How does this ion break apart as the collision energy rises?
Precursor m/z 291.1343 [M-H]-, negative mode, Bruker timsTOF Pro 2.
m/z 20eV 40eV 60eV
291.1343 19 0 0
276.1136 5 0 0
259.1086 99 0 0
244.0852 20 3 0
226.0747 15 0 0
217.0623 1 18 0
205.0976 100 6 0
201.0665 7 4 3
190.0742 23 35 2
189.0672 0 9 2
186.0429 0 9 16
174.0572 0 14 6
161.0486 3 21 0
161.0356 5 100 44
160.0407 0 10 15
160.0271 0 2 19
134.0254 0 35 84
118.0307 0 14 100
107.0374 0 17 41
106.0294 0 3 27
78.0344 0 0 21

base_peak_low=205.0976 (C11H13N2O2-); base_peak_high=118.0307 (C7H4NO-)
- Main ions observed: 259.1086 C14H15N2O3-, 244.0852 C13H12N2O3-, 226.0747 C13H10N2O2-, 217.0623 C11H9N2O3-, 205.0976 C11H13N2O2-, 190.0742 C10H10N2O2-, 186.0429 C10H6N2O2-, 174.0572 C10H8NO2-
- Elemental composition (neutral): C15H20N2O4
- Identify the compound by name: N-cyclopropyl-5-methoxy-2-(3-methoxypropanamido)benzamide
- Structure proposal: COCCC(=O)Nc1ccc(OC)cc1C(=O)NC1CC1
